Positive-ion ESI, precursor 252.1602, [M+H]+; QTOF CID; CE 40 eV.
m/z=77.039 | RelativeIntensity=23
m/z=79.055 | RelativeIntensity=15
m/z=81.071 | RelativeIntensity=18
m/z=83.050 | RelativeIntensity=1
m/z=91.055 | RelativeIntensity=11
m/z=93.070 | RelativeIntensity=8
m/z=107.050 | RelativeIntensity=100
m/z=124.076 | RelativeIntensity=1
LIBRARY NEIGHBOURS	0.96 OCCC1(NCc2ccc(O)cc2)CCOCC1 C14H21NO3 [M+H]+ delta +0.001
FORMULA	C14H21NO3
DIAGNOSTIC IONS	91.055 = benzyl/tropylium; 77.039 = phenyl
SMILES	OCCC1(NCc2cccc(O)c2)CCOCC1
NAME	3-({[4-(2-hydroxyethyl)oxan-4-yl]amino}methyl)phenol
